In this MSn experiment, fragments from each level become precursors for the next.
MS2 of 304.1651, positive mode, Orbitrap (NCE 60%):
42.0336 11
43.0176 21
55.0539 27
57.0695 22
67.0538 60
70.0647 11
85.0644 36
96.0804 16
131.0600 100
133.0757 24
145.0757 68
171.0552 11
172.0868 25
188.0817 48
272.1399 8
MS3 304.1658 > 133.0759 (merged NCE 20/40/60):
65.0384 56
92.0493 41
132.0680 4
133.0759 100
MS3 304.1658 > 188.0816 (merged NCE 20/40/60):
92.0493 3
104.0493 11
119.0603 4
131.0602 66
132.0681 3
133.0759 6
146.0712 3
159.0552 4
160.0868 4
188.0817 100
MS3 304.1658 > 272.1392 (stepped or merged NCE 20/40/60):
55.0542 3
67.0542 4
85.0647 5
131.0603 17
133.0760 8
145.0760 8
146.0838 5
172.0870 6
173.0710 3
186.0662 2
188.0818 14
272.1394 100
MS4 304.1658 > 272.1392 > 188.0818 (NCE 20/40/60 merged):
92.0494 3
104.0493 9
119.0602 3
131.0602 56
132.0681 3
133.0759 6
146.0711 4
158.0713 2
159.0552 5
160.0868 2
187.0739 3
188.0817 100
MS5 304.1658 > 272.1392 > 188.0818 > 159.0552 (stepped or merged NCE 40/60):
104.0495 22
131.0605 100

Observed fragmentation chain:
C16H22N3O3+ -(C8H13NO3)-> C8H9N2+
C16H22N3O3+ -(C6H12O2)-> C10H10N3O+
C16H22N3O3+ -(CH4O)-> C15H18N3O2+ -(C5H8O)-> C10H10N3O+ -(CH3N)-> C9H7N2O+
Q: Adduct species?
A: [M+H]+
Q: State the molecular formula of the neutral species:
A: C16H21N3O3
Q: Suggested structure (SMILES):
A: COCc1nc2ccccc2n1CC(=O)NCC1CCCO1
